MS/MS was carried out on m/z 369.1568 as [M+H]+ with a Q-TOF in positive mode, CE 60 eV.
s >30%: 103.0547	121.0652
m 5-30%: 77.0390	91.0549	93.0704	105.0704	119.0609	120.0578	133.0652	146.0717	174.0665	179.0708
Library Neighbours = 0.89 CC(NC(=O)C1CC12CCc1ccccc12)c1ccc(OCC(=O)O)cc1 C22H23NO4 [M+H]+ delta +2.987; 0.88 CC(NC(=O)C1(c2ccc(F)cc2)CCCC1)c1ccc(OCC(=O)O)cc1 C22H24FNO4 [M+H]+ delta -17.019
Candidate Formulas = C19H20N4O4 (+2.9 ppm), C11H25ClN8O2S (-3.9 ppm), C16H30ClO5P (-6.6 ppm), C12H22F6N4S (+7.0 ppm), C17H20N8S (-9.9 ppm); 82 CHNOPSFCl formulas within 10 ppm
Formula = C19H20N4O4
Smiles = Cc1cc2ncc(C(=O)NC(C)c3ccc(OCC(=O)O)cc3)c(C)n2n1
Name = 2-{4-[1-({2,7-dimethylpyrazolo[1,5-a]pyrimidin-6-yl}formamido)ethyl]phenoxy}acetic acid
